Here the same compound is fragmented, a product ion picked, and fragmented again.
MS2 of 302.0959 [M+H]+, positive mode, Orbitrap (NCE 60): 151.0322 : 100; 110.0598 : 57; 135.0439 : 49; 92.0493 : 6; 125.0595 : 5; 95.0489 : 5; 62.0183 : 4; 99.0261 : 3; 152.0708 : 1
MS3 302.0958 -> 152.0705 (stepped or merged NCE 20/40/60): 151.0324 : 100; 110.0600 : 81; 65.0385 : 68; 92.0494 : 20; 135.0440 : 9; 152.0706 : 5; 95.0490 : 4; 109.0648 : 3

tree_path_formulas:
C15H16N3O2S+ -(C7H6N2S)-> C8H10NO2+
Formula	C15H15N3O2S
Smiles	COc1ccc(C(=O)NC(=S)Nc2ncccc2C)cc1
